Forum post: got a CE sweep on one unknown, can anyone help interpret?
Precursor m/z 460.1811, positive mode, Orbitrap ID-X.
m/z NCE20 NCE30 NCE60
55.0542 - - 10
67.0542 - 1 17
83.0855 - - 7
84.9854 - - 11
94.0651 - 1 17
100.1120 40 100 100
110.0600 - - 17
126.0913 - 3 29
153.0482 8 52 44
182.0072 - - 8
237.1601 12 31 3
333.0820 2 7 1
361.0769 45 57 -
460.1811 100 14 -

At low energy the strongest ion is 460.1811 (C22H27FN5O3S+), but at high energy 100.1120 (C6H14N+) outgrows it.
What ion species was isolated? [M+H]+. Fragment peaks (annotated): 361.0769 C16H14FN4O3S+, 237.1601 C13H21N2O2+, 126.0913 C7H12NO+, 110.0600 C6H8NO+, 100.1120 C6H14N+, 94.0651 C6H8N+, 84.9854 C2HN2S+, 67.0542 C5H7+. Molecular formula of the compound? C22H26FN5O3S. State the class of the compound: Anilides. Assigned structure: CC1CCN(C(=O)C2CCCN(C(=O)c3nnc(C(=O)Nc4ccc(F)cc4)s3)C2)CC1.
